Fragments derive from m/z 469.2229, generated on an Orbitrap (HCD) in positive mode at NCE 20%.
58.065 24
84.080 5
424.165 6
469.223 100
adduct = [M+H]+
neutral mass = 468.2161
formula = C28H28N4O3
precursor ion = C28H29N4O3+
class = Phenylpropanoids and polyketides / Macrolactams
groups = imide, tertiary amine, benzene ring, indole
smiles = CN(C)CC1CCn2cc(c3ccccc32)C2=C(C(=O)NC2=O)c2cn(c3ccccc23)CCO1
name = Ruboxistaurin
